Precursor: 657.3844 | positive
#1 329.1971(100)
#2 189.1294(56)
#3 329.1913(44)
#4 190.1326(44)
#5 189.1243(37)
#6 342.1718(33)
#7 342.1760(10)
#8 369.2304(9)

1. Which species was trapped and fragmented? [2M+H]+
2. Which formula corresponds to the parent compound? C18H24N4O2
3. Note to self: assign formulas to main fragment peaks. 329.1971 C18H25N4O2+; 189.1294 C13H17O+
4. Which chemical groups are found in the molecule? amide, benzene ring
5. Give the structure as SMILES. CCC(NC(=O)CCn1cncn1)c1ccc2c(c1)CC(C)(C)O2
6. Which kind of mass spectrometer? Bruker timsTOF Pro 2
7. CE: 40 eV
8. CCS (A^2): 252.9
